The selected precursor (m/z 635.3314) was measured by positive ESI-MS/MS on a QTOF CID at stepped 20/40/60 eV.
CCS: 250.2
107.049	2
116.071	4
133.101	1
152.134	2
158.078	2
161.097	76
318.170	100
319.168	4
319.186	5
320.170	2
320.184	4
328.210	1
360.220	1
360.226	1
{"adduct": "[2M+H]+", "neutral_mass": "317.1627", "formula": "C18H23NO4", "fragments": "318.170 C18H24NO4+, 161.097 C11H13O+, 116.071 C5H10NO2+", "smiles": "O=C(O)C1CCN(C(=O)CC2CCCc3cc(OC)ccc32)C1"}
